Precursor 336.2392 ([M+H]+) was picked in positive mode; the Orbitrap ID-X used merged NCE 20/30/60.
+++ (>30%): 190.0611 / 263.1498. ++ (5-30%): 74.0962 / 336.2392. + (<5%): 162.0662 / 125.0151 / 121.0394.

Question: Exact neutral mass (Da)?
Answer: 335.2321
Question: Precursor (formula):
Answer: C17H30N5O2+
Question: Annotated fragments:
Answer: 263.1498 C13H19N4O2+; 190.0611 C9H8N3O2+; 162.0662 C8H8N3O+; 74.0962 C4H12N+
Question: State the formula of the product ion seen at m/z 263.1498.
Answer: C13H19N4O2+
Question: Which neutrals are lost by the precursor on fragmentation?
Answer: C4H11N (diethylamine) to 263.1498
Question: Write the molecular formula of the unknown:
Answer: C17H29N5O2
Question: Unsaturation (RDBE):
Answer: 6
Question: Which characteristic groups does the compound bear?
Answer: urea, pyridine
Question: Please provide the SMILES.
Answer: CCN(CC)C(=O)Nc1cc(NC(=O)N(CC)CC)c(C)nc1C
